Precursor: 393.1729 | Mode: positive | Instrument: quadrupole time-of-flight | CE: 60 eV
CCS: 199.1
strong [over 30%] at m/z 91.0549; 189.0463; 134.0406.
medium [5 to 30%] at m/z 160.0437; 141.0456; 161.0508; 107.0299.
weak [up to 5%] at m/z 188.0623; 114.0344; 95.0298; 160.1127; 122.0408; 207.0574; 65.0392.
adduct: [M+H]+
formula: C22H21FN4O2
groups: amide, lactam, benzene ring, pyrazole, aryl fluoride
smiles: O=C(NC1CCCN(Cc2ccccc2)C1=O)c1ccn(-c2ccccc2F)n1
